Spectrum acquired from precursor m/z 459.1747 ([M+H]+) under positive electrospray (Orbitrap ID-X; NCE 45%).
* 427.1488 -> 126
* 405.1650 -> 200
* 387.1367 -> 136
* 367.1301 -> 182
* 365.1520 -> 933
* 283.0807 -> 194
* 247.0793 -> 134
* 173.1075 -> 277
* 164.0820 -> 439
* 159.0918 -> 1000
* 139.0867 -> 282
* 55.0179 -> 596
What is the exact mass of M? 458.1678. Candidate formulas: C22H21F3N6O2 (-0.8 ppm), C27H23F5O (+1.1 ppm), C15H26F4N8S2 (+3.5 ppm); 135 CHNOPSFCl formulas within 5 ppm. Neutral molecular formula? C22H21F3N6O2. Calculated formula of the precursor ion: C22H22F3N6O2+. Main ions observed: 365.1520 C19H18FN6O+; 159.0918 C10H11N2+; 55.0179 C3H3O+. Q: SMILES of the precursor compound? c1cc(C)cc(NC(=O)C=C)c1Nc1nc(Nc2cc(OC)ncc2C)ncc1C(F)(F)F.
